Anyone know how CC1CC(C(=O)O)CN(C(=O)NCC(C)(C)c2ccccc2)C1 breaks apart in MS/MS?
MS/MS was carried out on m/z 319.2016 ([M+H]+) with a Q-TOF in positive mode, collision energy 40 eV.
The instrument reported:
  81.0698=4.5%
  91.0542=14.9%
  98.0966=100.0%
  126.0919=43.8%
  142.0869=3.4%
  144.1022=23.5%
CCS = 171.2
